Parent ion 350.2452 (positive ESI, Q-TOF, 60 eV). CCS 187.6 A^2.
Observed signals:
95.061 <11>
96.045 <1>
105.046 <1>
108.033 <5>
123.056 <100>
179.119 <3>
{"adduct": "[M+H]+", "formula": "C19H31N3O3", "smiles": "CCc1c(C(=O)N2CCC(C(=O)OC)C2C(C)C)cnn1CC(C)C"}
